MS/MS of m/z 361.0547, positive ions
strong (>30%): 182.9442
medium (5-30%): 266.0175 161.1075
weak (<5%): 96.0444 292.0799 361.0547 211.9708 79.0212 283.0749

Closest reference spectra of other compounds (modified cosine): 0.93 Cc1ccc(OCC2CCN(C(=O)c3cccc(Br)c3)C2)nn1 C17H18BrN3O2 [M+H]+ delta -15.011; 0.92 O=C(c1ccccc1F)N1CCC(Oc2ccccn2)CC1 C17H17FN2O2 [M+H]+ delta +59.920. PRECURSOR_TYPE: [M+H]+. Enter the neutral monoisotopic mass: 360.0473. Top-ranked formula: C17H17BrN2O2. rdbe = 10. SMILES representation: n1ccccc1OCC1CCN(C(=O)c2ccccc2Br)C1. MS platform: Orbitrap ID-X. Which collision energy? NCE 30%.
